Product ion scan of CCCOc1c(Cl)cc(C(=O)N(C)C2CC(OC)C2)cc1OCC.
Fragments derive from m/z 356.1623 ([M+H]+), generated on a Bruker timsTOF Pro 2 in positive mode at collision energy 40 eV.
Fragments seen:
ProductMz,norm. int.,Ion
142.9900,0.09,
170.9846,0.85,
199.0160,1.00,C9H8ClO3+
